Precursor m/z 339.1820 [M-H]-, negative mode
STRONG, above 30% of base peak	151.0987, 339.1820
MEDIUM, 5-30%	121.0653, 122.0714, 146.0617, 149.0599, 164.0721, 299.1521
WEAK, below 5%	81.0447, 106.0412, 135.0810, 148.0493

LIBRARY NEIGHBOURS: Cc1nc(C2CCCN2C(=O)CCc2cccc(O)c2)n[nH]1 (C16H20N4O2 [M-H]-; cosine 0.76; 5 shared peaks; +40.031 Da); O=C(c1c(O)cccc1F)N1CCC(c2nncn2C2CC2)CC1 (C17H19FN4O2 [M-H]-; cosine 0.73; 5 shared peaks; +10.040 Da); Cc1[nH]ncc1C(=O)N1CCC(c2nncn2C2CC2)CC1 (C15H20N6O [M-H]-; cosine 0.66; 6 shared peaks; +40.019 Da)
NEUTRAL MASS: 340.1899
FORMULA: C19H24N4O2
SMILES: C1CN(C(=O)c2cc(CC)ccc2O)CCC1c1nncn1C1CC1
INSTRUMENT: Bruker timsTOF Pro 2
COLLISION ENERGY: 40 eV
CCS: 194.9
